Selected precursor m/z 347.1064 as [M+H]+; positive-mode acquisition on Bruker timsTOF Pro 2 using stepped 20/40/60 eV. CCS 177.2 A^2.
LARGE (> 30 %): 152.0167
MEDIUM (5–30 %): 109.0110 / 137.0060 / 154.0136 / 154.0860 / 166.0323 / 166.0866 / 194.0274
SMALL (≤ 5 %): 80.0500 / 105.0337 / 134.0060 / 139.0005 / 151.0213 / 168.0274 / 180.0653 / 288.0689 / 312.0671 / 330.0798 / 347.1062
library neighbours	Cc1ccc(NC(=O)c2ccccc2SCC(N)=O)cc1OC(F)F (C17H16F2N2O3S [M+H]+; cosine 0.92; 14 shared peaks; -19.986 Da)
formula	C17H18N2O4S
precursor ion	C17H19N2O4S+
diagnostic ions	105.0337 = benzoyl
smiles	COc1cc(NC(=O)c2ccccc2SCC(N)=O)cc(OC)c1
